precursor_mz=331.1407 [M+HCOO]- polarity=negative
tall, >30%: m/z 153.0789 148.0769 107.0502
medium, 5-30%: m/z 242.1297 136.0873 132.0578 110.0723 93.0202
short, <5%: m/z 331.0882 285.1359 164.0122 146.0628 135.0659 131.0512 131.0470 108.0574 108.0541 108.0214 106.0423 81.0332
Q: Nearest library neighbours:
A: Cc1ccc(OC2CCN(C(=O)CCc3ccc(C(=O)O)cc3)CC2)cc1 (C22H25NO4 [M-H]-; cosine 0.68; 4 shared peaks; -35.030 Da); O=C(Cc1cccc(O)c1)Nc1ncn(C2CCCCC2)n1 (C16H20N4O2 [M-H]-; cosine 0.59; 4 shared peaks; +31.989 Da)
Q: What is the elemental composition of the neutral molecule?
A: C15H18N4O2
Q: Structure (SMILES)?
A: CCn1cc(NC(=O)NC2COc3ccccc3C2)cn1
Q: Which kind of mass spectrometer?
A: Bruker timsTOF Pro 2
Q: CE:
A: 40 eV
Q: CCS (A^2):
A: 184.7
